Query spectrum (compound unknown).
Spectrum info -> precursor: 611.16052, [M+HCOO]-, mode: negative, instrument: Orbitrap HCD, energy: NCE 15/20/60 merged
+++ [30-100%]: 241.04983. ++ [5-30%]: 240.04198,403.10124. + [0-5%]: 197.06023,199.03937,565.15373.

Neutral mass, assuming [M+HCOO]-: 611.16052 - 44.9982 = 566.1623 Da.
Note: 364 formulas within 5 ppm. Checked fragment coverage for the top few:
C31H26N4O5S -0.1 ppm, 100%
C23H22N10O8 +0.2 ppm, 100%
C26H30O14 -2.2 ppm, 100%
Tied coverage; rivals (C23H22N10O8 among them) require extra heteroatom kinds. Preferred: C26H30O14, -2.2 ppm, RDBE 12.
Interpreting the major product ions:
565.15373 C26H29O14-, loss of formic acid from the adduct (CH2O2)
403.10124 C20H19O9-, loss of C7H12O7
241.04983 C14H9O4-, loss of C13H22O12
240.04198 C14H8O4-, loss of C13H23O12
199.03937 C12H7O3-, loss of C15H24O13
These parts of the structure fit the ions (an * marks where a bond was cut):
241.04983 *Oc1cc(O)cc(-c2cc3ccc(O*)cc3o2)c1
240.04198 *Oc1cc(O)cc(-c2cc3ccc(O*)cc3o2)c1
Based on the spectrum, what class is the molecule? Phenylpropanoids and polyketides > 2-arylbenzofuran flavonoids
Thus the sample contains Mulberroside F (C26H30O14), drawn as OCC1OC(Oc2cc(O)cc(-c3cc4ccc(OC5OC(CO)C(O)C(O)C5O)cc4o3)c2)C(O)C(O)C1O.
A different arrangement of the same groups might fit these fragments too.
